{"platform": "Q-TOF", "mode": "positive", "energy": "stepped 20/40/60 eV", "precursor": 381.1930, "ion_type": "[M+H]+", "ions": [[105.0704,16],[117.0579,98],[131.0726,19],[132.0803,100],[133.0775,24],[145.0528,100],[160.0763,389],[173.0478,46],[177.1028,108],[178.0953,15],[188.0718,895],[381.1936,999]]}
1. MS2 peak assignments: 188.0718 C11H10NO2+, 177.1028 C10H13N2O+, 160.0763 C10H10NO+, 132.0803 C9H10N+, 117.0579 C8H7N+
2. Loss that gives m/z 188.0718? C10H15N3O
3. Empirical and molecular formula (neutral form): C21H24N4O3
4. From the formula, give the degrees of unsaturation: 12
5. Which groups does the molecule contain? amide, lactam, aniline nitrogen, benzene ring, pyridine, morpholine
6. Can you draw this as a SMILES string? CC1(C)C(=O)Nc2cc(C(=O)NCc3cccc(N4CCOCC4)n3)ccc21
